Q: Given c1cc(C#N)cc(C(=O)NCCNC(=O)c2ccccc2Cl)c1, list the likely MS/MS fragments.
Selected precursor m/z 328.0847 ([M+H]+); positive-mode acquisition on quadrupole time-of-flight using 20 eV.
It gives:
138.9953 : 100 [C7H4ClO+]
172.0871 : 9 [C10H10N3+]
173.0713 : 26 [C10H9N2O+]
181.0533 : 8 [C9H10ClN2+]
182.0372 : 9 [C9H9ClNO+]
328.0848 : 7 [C17H15ClN3O2+]
CCS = 181.7
